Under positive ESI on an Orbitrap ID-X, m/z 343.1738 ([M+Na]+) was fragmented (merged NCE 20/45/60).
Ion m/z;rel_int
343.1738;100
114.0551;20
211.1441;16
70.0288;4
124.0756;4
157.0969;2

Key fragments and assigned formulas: 211.1441 C11H19N2O2+, 114.0551 C5H8NO2+, 70.0288 C3H4NO+. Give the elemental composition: C16H24N4O3. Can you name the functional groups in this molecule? urea; piperidine; morpholine; pyrimidine. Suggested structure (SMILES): Cc1cnc(OCC2CCCN(C(=O)N3CCOCC3)C2)nc1.
